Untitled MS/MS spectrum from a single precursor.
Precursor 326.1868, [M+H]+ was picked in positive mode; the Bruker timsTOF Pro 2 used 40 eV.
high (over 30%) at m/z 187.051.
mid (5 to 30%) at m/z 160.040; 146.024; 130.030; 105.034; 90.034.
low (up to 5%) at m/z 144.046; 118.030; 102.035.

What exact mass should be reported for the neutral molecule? 325.1790
Formula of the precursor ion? C19H24N3O2+
Product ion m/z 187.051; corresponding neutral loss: C9H17N
What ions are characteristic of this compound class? 105.034 = benzoyl
Deduce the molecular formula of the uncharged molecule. C19H23N3O2
What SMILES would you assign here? C(=O)(NC1CC1C1CCCCC1)c1ccccc1-c1nnc(C)o1
